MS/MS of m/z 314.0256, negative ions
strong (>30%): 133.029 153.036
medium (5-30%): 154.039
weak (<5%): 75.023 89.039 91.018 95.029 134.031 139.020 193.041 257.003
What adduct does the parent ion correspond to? [M-H]-. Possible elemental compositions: C11H10FN3O5S (+1.1 ppm), C8H15Cl2N5O2S (+1.7 ppm), C12H3F2N7O2 (+4.0 ppm); 72 CHNOPSFCl formulas within 10 ppm. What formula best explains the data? C11H10FN3O5S. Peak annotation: 153.036 C8H6FO2-; 133.029 C8H5O2-. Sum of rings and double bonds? 8. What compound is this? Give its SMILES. COC(=O)c1ccc(S(=O)(=O)Nc2noc(C)n2)c(F)c1. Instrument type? Bruker timsTOF Pro 2. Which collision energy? 40 eV. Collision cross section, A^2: 168.9.
